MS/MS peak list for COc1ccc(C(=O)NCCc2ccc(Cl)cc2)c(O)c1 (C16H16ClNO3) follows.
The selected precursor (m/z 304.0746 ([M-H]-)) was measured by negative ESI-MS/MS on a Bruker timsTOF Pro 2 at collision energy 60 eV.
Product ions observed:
**Tall (>30%)** 91.0184 [C6H3O-]; 135.0088 [C7H3O3-]; 105.0214 [C6H3NO-]; 133.0169 [C7H3NO2-]; 108.0214; 121.0294 [C7H5O2-]
**Medium (5-30%)** 80.0265; 151.0274 [C7H5NO3-]; 118.0295 [C7H4NO-]; 148.0406 [C8H6NO2-]; 123.0333 [C6H5NO2-]
**Short (<5%)** 106.0056; 78.0102
